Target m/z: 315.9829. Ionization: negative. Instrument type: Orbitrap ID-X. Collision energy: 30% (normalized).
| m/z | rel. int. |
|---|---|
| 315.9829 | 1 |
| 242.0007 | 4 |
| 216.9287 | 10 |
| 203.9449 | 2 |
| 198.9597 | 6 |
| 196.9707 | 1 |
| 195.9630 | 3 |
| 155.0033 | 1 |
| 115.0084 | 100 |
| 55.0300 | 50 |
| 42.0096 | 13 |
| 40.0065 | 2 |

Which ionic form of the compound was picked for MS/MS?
[M-H]-
Determine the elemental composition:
C10H9Cl2N5OS
What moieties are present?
amide, thioether, benzene ring, aryl chloride
Structure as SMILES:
Cn1nnnc1SCC(=O)Nc1ccc(Cl)cc1Cl
